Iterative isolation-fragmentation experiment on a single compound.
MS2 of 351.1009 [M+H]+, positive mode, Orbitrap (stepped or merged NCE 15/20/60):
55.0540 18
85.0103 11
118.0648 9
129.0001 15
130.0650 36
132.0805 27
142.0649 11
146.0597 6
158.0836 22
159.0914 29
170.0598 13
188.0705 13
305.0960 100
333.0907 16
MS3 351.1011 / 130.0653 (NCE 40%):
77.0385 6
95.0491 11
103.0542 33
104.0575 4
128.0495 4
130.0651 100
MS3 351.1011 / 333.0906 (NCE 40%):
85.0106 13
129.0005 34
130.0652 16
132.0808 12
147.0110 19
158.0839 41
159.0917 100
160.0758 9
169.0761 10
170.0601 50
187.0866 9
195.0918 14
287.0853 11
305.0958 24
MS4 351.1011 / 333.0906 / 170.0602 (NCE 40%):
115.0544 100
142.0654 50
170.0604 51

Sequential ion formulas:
C16H19N2O5S+, minus C7H11NO5S gives C9H8N+
C16H19N2O5S+, minus H2O gives C16H17N2O4S+, minus C5H9NO3S gives C11H8NO+
Q: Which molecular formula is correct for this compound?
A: C16H18N2O5S
Q: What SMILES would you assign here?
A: O=C(NC(Cc1c[nH]c2ccccc12)C(=O)O)C1CCS(=O)(=O)C1
